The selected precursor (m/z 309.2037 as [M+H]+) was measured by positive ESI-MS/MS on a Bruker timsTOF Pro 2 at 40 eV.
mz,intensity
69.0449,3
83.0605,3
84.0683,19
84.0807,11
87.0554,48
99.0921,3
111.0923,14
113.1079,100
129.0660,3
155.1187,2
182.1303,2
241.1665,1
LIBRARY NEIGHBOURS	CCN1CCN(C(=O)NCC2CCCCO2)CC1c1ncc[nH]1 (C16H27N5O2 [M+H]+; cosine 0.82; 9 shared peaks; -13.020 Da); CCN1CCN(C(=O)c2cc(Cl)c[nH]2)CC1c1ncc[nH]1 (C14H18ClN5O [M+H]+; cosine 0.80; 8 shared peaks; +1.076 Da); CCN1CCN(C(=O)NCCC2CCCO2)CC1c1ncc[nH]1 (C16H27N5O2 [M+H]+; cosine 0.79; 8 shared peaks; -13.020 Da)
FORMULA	C14H24N6O2
FRAGMENTS	113.1079 C6H13N2+, 111.0923 C6H11N2+, 87.0554 C3H7N2O+, 84.0807 C5H10N+, 84.0683 C4H8N2+
GROUPS	amide, tertiary amine, urea, piperazine, imidazole
SMILES	O=C(NCCNC(C)=O)N1CCN(CC)C(c2ncc[nH]2)C1
NAME	N-(2-{[4-ethyl-3-(1H-imidazol-2-yl)piperazine-1-carbonyl]amino}ethyl)acetamide
